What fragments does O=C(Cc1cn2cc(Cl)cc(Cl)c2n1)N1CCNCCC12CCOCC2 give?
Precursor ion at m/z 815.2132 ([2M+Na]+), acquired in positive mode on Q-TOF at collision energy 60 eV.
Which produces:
419.1013|1.00 (C18H22Cl2N4NaO2+)
193.1335|0.11 (C11H17N2O+)
250.9519|0.07
